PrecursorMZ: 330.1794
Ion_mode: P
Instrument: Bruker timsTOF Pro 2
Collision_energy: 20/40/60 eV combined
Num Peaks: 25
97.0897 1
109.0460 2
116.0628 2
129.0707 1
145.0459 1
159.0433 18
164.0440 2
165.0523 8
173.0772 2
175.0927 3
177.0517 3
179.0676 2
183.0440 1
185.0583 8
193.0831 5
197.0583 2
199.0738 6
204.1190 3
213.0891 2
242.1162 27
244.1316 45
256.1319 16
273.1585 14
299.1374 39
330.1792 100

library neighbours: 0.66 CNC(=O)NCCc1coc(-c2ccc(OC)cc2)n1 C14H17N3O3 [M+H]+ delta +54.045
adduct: [M+H]+
formula: C16H22F3N3O
fragments: 299.1374 C15H18F3N2O+; 273.1585 C14H20F3N2+; 256.1319 C14H17F3N+; 244.1316 C13H17F3N+; 242.1162 C13H15F3N+; 199.0738 C11H10F3+; 185.0583 C10H8F3+; 159.0433 C8H6F3+
neutral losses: CH5N (methylamine) to 299.1374
smiles: C1CCN(C)C(c2ccc(C(F)(F)F)cc2)C1CNC(=O)NC
